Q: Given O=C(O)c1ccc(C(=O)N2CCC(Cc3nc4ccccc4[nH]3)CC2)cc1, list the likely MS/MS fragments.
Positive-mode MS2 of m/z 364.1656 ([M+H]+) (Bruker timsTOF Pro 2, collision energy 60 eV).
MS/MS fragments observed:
m/z 149.0240,100.0 121.0289,98.6 65.0387,23.7 93.0340,14.9 132.0686,12.6 103.0184,7.1 131.0606,7.0 75.0229,4.1 145.0766,3.4 171.0926,2.2 199.1234,2.0
Ion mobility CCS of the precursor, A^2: 191.3
